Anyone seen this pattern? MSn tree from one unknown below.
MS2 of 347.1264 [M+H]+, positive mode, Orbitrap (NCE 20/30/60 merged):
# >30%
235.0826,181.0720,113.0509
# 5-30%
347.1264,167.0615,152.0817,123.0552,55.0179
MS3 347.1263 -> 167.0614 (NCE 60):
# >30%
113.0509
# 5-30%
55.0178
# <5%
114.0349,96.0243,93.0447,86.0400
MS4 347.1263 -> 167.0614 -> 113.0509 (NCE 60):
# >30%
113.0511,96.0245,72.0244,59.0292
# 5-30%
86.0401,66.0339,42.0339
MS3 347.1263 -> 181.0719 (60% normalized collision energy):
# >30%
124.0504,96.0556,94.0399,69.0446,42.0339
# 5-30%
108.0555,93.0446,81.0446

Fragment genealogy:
C15H16FN6O3+ -(C7H8N4O2)-> C8H8FN2O+ -(C3H2O)-> C5H6FN2+
C15H16FN6O3+ -(C8H7FN2O)-> C7H9N4O2+
FORMULA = C15H15FN6O3
SMILES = Cn1c(=O)c2c(ncn2CCC(=O)Nc2ccncc2F)n(C)c1=O
